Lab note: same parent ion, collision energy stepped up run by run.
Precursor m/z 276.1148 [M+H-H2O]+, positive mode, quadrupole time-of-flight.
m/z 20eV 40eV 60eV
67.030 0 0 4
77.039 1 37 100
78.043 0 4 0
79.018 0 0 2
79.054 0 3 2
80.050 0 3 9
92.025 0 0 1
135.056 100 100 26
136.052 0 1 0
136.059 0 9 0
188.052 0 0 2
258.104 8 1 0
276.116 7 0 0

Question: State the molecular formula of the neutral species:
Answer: C17H15N3O2
Question: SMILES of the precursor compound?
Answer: c1(=O)[nH]c(C(=O)NCc2cccc(C)c2)nc2ccccc12
Question: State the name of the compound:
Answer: N-[(3-methylphenyl)methyl]-4-oxo-3,4-dihydroquinazoline-2-carboxamide
